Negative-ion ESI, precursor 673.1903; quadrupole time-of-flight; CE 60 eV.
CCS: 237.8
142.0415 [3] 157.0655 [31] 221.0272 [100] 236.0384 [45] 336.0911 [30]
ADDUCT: [2M-H]-
FORMULA: C16H19NO5S
FRAGMENTS: 336.0911 C16H18NO5S-, 236.0384 C11H10NO3S-
SMILES: COc1ccc(S(=O)(=O)NC(C(=O)O)C(C)C)c2ccccc12
NAME: (2R)-2-(4-methoxynaphthalene-1-sulfonamido)-3-methylbutanoic acid
